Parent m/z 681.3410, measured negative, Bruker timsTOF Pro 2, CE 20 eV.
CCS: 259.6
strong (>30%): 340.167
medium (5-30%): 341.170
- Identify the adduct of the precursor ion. [2M-H]-
- Best-fit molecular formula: C19H23N3O3
